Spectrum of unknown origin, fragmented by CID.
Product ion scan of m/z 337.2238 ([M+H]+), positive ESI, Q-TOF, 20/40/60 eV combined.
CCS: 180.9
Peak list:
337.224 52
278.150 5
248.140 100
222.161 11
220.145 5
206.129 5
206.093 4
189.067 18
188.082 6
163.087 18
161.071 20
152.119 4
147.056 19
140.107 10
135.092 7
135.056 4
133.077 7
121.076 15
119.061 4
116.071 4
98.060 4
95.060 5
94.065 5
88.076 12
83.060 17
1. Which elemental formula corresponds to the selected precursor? C17H29N4O3+
2. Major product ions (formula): 248.140 C13H18N3O2+, 161.071 C9H9N2O+, 147.056 C8H7N2O+
3. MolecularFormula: C17H28N4O3
4. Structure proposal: CCCN1C(=O)CCC(C(=O)N(CC)CCO)C1c1cncn1C
